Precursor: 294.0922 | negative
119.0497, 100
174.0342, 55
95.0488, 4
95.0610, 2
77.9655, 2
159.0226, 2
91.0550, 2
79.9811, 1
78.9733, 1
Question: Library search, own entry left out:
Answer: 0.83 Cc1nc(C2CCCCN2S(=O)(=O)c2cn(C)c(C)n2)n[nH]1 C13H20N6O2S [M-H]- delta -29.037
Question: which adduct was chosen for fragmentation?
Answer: [M-H]-
Question: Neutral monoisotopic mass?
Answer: 295.0991
Question: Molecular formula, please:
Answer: C13H17N3O3S
Question: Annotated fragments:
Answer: 174.0342 C5H8N3O2S-, 119.0497 C8H7O-, 95.0488 C6H7O-
Question: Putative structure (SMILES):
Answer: N(C(C)c1cccc(O)c1)S(=O)(=O)c1cn(C)c(C)n1
Question: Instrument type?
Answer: Bruker timsTOF Pro 2
Question: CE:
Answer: 40 eV
Question: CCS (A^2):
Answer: 159.3
